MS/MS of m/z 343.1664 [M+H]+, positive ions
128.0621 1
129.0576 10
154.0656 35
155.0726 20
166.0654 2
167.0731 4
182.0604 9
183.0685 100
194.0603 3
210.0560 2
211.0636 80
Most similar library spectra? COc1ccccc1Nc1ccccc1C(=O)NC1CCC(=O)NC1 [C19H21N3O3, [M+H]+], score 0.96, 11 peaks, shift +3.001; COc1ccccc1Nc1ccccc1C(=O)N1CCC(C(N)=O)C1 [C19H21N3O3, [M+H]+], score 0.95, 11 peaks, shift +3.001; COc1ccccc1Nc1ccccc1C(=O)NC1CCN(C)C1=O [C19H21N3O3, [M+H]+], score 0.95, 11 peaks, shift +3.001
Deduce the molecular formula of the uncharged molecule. C19H22N2O4
Product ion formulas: 211.0636 C13H9NO2+, 183.0685 C12H9NO+, 182.0604 C12H8NO+, 167.0731 C12H9N+, 155.0726 C11H9N+, 154.0656 C11H8N+, 129.0576 C9H7N+
Substructure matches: amide; alcohol; methoxy; aniline nitrogen; benzene ring
Structure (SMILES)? COc1ccccc1Nc1ccccc1C(=O)NCC1(O)CCOC1
Instrument: Bruker timsTOF Pro 2
Energy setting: 60 eV
CCS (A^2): 185.4
